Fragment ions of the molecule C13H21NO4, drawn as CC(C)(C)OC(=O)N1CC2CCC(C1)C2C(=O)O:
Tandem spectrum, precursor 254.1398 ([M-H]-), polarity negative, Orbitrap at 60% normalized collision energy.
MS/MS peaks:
57.0343 339
73.0657 145
154.0875 999
